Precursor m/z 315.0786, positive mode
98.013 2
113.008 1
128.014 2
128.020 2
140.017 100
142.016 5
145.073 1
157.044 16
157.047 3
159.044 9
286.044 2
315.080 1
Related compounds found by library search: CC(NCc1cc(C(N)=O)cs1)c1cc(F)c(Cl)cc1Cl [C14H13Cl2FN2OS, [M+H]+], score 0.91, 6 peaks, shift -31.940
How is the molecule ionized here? [M+H]+
Composition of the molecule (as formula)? C14H13F3N2OS
Which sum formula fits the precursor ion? C14H14F3N2OS+
Moieties: amide; secondary amine; benzene ring; thiophene; aryl fluoride
Resolved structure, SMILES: CC(NCc1cc(C(N)=O)cs1)c1cc(F)c(F)c(F)c1
Instrument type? Bruker timsTOF Pro 2
Collision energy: 20 eV
Collision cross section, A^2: 173.3
